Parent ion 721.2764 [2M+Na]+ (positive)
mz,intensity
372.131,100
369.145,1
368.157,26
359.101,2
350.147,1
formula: C20H19N3O3
instrument: Bruker timsTOF Pro 2
collision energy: 20 eV
ccs: 257.6
